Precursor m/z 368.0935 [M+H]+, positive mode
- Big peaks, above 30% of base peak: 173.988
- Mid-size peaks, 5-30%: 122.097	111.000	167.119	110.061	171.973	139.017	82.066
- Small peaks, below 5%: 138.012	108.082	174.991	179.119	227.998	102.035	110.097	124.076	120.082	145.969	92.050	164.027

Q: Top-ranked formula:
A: C17H19Cl2N3O2
Q: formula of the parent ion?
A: C17H20Cl2N3O2+
Q: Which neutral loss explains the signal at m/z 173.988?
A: C10H14N2O2
Q: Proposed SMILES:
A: c1cc(N2CCC(N3CCC4(CNC(=O)C4)C3)C2=O)c(Cl)cc1Cl
Q: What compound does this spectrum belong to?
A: 7-[1-(2,4-dichlorophenyl)-2-oxopyrrolidin-3-yl]-2,7-diazaspiro[4.4]nonan-3-one
Q: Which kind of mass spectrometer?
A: Bruker timsTOF Pro 2
Q: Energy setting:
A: 60 eV
Q: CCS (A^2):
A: 189.7
